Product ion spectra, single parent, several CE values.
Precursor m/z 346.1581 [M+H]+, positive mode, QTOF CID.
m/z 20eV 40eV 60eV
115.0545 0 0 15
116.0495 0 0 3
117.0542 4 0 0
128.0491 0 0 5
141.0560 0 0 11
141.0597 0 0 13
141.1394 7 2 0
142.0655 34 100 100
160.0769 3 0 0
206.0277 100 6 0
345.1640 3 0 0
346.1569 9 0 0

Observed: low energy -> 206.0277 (C10H8NO2S+) base peak; high energy -> 142.0655 (C10H8N+) base peak.
What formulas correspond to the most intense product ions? 206.0277 C10H8NO2S+; 142.0655 C10H8N+
Chemical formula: C18H23N3O2S
Any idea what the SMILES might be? CC1CN2CCCC2CN1S(=O)(=O)Cc1cccc2cccnc12
